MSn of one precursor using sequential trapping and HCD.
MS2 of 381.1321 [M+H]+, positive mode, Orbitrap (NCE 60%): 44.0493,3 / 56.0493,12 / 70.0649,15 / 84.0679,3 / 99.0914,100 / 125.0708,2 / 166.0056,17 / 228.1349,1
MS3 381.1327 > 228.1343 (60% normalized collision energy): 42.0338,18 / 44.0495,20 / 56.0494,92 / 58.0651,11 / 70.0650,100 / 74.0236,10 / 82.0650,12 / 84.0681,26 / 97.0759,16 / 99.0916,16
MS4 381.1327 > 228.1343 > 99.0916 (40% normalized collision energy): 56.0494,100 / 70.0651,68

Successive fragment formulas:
C17H22ClN4O4+ -(C7H4ClNO)-> C10H18N3O3+ -(C5H7NO3)-> C5H11N2+
formula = C17H21ClN4O4
smiles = CCOC(=O)CNC(=O)N1CCN(Cc2nc3ccc(Cl)cc3o2)CC1
name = ETHYL 2-({4-[(6-CHLORO-1,3-BENZOXAZOL-2-YL)METHYL]PIPERAZINE-1-CARBONYL}AMINO)ACETATE
